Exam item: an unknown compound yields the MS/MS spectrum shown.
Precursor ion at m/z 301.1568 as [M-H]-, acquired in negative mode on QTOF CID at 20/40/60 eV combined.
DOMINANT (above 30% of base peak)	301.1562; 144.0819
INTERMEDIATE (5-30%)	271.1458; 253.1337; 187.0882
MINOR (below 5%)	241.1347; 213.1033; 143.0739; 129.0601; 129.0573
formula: C17H22N2O3
smiles: Cc1ccc2[nH]c(C(=O)NC3CC(CO)(CO)C3)cc2c1C
